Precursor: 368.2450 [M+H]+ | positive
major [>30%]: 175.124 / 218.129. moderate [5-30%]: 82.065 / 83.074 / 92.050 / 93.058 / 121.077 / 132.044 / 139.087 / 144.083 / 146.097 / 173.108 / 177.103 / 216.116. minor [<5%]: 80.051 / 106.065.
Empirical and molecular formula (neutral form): C21H29N5O
Report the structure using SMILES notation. CN(C)Cc1cccc(NC(=O)NC2CCN(Cc3ccccn3)CC2)c1
Any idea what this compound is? 3-{3-[(dimethylamino)methyl]phenyl}-1-{1-[(pyridin-2-yl)methyl]piperidin-4-yl}urea
Which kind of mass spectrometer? Bruker timsTOF Pro 2
CE: 40 eV
Collision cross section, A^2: 200.5
